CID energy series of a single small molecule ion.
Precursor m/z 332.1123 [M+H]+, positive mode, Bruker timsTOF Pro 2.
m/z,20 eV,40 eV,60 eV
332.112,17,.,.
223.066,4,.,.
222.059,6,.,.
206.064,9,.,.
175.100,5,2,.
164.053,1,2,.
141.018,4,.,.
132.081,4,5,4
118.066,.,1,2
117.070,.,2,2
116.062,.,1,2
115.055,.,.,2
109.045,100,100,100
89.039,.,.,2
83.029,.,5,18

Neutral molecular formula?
C18H18FNO2S
Putative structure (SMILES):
O=C(CS(=O)Cc1ccc(F)cc1)N1CCc2ccccc2C1
